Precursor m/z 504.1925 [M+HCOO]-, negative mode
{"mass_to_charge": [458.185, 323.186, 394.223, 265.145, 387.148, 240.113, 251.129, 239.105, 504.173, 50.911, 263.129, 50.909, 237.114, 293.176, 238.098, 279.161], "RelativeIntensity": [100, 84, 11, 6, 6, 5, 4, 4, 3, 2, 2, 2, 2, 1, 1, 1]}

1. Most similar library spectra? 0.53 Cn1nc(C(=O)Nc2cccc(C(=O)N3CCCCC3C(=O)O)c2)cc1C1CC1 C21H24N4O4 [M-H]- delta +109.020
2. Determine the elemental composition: C22H29N5O4S
3. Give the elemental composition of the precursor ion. C23H30N5O6S-
4. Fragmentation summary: 458.185 C22H28N5O4S-; 387.148 C19H23N4O3S-
5. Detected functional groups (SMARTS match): sulfone; urea; benzene ring; morpholine; pyrimidine
6. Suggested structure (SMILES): CCNC(=O)Nc1ccc(-c2nc(N3CCOCC3C)c3c(n2)C(C)(C)S(=O)(=O)C3)cc1
7. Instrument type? Orbitrap ID-X, MSn scans merged into one pseudo-MS2
8. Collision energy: merged NCE 15/20/40/60
